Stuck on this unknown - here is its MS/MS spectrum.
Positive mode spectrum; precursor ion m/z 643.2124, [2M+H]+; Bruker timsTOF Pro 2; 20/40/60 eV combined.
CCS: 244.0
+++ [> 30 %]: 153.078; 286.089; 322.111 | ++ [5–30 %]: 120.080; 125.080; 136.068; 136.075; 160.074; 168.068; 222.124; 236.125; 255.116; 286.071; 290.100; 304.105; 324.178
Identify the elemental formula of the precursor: C32H39N2O8S2+
Give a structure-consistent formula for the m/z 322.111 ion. C16H20NO4S+
Which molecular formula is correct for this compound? C16H19NO4S
functional_groups: alcohol; aniline nitrogen; sulfonamide; benzene ring
Which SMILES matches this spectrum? CCc1cccc(S(=O)(=O)Nc2cc(CO)cc(CO)c2)c1
